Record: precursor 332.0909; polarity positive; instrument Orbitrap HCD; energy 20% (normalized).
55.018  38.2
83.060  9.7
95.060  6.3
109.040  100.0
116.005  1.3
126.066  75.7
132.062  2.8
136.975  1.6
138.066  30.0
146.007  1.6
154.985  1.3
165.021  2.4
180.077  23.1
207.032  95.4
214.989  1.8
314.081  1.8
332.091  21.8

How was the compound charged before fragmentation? [M+H]+
Possible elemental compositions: C15H14ClN5O2 (+0.1 ppm), C18H15F2NOS (-1.9 ppm), C12H23ClFNO2S2 (-2.0 ppm), C11H15FN5O4P (-2.9 ppm), C13H18NO7P (+4.6 ppm); 37 CHNOPSFCl formulas within 5 ppm
State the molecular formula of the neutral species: C15H14ClN5O2
Candidate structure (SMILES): Cn1nccc1C(=O)NCCc1nc(-c2cccc(Cl)c2)no1
